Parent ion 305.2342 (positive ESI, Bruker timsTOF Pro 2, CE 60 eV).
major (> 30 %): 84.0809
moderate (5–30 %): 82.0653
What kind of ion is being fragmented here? [M+H]+. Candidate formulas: C17H28N4O (+2.0 ppm), C15H33N2O2P (-3.4 ppm), C10H25FN10 (+7.1 ppm); 8 CHNOPSFCl formulas within 10 ppm. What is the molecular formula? C17H28N4O. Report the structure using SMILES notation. C1CC1n1c(C)nnc1CN1CCCC1C1CCCCC1O.
